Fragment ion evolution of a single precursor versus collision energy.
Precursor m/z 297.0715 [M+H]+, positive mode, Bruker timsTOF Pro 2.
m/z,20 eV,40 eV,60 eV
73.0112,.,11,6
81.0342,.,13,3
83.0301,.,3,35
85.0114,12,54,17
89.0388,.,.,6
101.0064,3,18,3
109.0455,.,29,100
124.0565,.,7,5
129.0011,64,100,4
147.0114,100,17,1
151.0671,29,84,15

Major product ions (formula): 151.0671 C8H8FN2+, 109.0455 C7H6F+, 73.0112 C3H5S+
Formula: C13H13FN2O3S
Elucidated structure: Cc1cc(-c2noc(C3CCS(=O)(=O)C3)n2)ccc1F
Structure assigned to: 3-[3-(4-fluoro-3-methylphenyl)-1,2,4-oxadiazol-5-yl]-1lambda6-thiolane-1,1-dione
